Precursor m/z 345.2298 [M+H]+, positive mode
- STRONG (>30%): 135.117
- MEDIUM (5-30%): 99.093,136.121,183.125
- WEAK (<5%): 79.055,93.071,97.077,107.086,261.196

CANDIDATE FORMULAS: C13H30F2N4O4 (-2.9 ppm), C19H28N4O2 (+3.8 ppm), C14H29ClN8 (+6.3 ppm); 21 CHNOPSFCl formulas within 10 ppm
FORMULA: C19H28N4O2
FRAGMENTS: 183.125 C8H15N4O+; 135.117 C10H15+; 107.086 C8H11+; 99.093 C5H11N2+; 93.071 C7H9+
SMILES: Cc1nc(CN2CCN(C(=O)C3C4CC5CC(C4)CC3C5)CC2)no1
INSTRUMENT: Bruker timsTOF Pro 2
COLLISION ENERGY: 40 eV
